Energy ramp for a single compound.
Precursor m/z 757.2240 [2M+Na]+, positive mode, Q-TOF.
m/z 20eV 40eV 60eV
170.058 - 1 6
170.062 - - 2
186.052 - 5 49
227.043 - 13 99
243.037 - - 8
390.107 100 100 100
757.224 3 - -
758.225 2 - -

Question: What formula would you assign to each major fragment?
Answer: 390.107 C19H17N3NaO5+; 186.052 C9H9NNaO2+
Question: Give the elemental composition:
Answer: C19H17N3O5
Question: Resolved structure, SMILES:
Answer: CCOc1ccc(-c2nonc2NC(=O)C2COc3ccccc3O2)cc1
Question: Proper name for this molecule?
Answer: N-[4-(4-ethoxyphenyl)-1,2,5-oxadiazol-3-yl]-2,3-dihydro-1,4-benzodioxine-2-carboxamide
